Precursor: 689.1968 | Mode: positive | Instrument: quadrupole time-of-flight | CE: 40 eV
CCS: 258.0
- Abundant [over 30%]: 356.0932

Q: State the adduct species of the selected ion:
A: [2M+Na]+
Q: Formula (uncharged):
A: C17H19NO4S
